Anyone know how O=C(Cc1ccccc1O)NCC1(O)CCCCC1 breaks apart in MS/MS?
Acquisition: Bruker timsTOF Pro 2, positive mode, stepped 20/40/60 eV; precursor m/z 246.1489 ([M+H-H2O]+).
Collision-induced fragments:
[67.055,11%],[77.039,42%],[79.055,22%],[91.056,4%],[93.070,5%],[95.086,57%],[107.049,80%],[112.113,100%],[135.045,19%],[152.072,8%],[246.149,36%]
